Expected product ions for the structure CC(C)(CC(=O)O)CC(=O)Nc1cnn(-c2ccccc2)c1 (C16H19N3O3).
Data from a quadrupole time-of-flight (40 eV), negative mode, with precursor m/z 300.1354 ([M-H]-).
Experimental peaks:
	{81.0326, 3}
	{81.0346, 8}
	{92.0512, 2}
	{97.0654, 27}
	{130.0534, 34}
	{131.0618, 100}
	{141.0458, 7}
	{152.0952, 6}
	{157.0387, 5}
	{158.0727, 24}
	{184.0501, 20}
	{185.0590, 5}
	{229.1338, 33}
	{240.1137, 4}
	{256.1465, 27}
Collision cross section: 177.4
